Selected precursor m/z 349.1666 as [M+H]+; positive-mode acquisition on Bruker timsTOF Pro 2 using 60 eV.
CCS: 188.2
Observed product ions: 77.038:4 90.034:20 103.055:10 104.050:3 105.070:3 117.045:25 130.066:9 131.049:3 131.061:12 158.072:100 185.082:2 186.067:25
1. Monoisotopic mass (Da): 348.1586
2. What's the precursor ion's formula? C20H21N4O2+
3. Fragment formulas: 186.067 C10H8N3O+; 158.072 C9H8N3+; 130.066 C9H8N+; 103.055 C8H7+; 90.034 C6H4N+
4. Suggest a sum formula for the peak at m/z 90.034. C6H4N+
5. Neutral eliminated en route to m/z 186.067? C10H13NO
6. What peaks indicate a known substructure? 77.038 = phenyl
7. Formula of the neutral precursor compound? C20H20N4O2
8. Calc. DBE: 13
9. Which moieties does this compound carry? amide, benzene ring, morpholine
10. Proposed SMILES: Cc1nnc(-c2ccc(C(=O)N3CCOCC3c3ccccc3)cc2)[nH]1
